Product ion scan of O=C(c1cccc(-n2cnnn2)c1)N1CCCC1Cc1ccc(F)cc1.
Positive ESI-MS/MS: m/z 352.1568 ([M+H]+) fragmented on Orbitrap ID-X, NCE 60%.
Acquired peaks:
Mass & intensity \\
90.034 & 100 \\
135.056 & 90 \\
145.040 & 89 \\
109.045 & 76 \\
117.045 & 72 \\
145.051 & 16 \\
81.034 & 12 \\
108.045 & 6 \\
63.023 & 4 \\
119.061 & 3 \\
115.055 & 3 \\
83.029 & 2 \\
92.050 & 2 \\
80.050 & 2 \\
214.099 & 2 \\
